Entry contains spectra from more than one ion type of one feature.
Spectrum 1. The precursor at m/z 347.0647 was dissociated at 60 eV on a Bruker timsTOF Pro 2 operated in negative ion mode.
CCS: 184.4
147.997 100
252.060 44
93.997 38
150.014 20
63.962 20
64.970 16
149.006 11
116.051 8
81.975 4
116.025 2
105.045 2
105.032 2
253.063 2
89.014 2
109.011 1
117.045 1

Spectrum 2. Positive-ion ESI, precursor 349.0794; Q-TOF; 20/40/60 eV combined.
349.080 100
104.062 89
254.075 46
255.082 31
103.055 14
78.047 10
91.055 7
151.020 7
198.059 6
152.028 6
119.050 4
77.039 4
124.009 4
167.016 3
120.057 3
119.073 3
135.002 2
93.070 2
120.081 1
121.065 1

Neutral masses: 348.0720 from 347.0647 as [M-H]-, 348.0721 from 349.0794 as [M+H]+.
Question: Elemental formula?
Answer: C15H16N4O2S2
Question: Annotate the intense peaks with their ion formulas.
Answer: from the [M+H]+ precursor, 255.082 C14H13N3S+; 254.075 C14H12N3S+; 104.062 C8H8+; 103.055 C8H7+; 78.047 C6H6+
Question: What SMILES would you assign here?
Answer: c1cc2ncnc(NCc3ccc(CS(=O)(=O)NC)cc3)c2s1
